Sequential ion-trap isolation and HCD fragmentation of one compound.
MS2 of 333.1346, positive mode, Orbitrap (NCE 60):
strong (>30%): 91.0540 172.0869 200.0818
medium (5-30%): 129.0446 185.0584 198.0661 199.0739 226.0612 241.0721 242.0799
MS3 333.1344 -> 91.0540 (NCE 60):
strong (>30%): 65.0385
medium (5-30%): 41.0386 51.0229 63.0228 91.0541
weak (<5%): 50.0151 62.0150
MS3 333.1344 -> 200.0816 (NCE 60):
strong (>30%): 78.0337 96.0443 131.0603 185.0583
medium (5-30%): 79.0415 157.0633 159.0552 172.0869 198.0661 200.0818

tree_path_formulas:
C19H17N4O2+ -(C12H10N4O2)-> C7H7+
C19H17N4O2+ -(C8H7NO)-> C11H10N3O+
Which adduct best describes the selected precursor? [M+H]+
What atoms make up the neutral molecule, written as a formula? C19H16N4O2
Molecular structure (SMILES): Cn1c(C(=O)NCc2ccccc2)cc2c(=O)n3ccccc3nc21
Identity: N-benzyl-1-methyl-4-oxo-1,4-dihydropyrido[1,2-a]pyrrolo[2,3-d]pyrimidine-2-carboxamide
